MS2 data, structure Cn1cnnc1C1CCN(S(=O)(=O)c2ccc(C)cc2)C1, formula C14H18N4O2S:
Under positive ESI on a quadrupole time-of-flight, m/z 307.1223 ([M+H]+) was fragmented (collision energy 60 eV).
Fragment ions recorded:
82.0398: 3 C3H4N3+ / 83.0607: 3 / 84.0558: 34 C3H6N3+ / 91.0547: 54 C7H7+ / 97.0639: 7 / 108.0561: 7 C5H6N3+ / 110.0716: 100 C5H8N3+ / 124.0877: 11 C6H10N3+
